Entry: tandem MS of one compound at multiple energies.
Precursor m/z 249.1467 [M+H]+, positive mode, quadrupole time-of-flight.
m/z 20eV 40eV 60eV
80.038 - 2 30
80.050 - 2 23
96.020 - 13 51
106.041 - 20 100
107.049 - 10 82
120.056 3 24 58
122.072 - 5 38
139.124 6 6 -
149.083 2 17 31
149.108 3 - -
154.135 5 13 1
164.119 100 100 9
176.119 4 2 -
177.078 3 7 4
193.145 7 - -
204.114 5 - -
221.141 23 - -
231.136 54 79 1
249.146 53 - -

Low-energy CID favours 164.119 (C9H14N3+), whereas high-energy CID favours 106.041 (C5H4N3+).
1. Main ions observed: 231.136 C11H15N6+, 164.119 C9H14N3+, 154.135 C8H16N3+, 122.072 C6H8N3+, 120.056 C6H6N3+, 106.041 C5H4N3+, 96.020 C3H2N3O+, 80.050 C5H6N+
2. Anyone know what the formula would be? C11H16N6O
3. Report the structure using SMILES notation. CC(C)CCc1cc(NC(=O)c2c[nH]nn2)[nH]n1
4. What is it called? N-[3-(3-methylbutyl)-1H-pyrazol-5-yl]-1H-1,2,3-triazole-4-carboxamide
